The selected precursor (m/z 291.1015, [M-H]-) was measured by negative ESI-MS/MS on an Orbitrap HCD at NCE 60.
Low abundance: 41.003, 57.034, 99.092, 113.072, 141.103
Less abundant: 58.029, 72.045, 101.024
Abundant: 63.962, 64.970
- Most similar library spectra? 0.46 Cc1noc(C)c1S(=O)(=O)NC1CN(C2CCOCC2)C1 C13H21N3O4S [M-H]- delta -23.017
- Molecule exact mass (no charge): 292.1093
- Formula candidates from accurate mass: C12H13FN6O2 (+1.3 ppm), C11H20N2O5S (-1.8 ppm), C6H19Cl2FN8 (-2.1 ppm); 21 CHNOPSFCl formulas within 5 ppm
- From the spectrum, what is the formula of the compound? C11H20N2O5S
- What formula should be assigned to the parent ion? C11H19N2O5S-
- Structure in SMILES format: C1CCN(C(C)=O)CCN1S(=O)(=O)CCCC(=O)O
